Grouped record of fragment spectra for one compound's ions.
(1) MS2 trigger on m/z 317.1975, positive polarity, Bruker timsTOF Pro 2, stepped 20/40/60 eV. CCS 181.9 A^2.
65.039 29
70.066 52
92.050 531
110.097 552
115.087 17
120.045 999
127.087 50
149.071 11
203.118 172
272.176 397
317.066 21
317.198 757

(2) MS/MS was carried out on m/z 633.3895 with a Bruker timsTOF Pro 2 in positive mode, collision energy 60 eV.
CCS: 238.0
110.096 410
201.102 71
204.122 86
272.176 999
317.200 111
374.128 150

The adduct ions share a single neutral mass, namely 316.1902 from 317.1975 as [M+H]+, 316.1911 from 633.3895 as [2M+H]+.
Q: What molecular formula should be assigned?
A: C17H24N4O2
Q: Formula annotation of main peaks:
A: from the [M+H]+ precursor, 272.176 C16H22N3O+, 203.118 C12H15N2O+, 120.045 C7H6NO+, 110.097 C7H12N+, 92.050 C6H6N+
Q: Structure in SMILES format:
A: C1CC(C(N)=O)N(C2CCN(C(=O)c3cnccc3C)CC2)C1
Q: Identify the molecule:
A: 1-[1-(4-methylpyridine-3-carbonyl)piperidin-4-yl]pyrrolidine-2-carboxamide
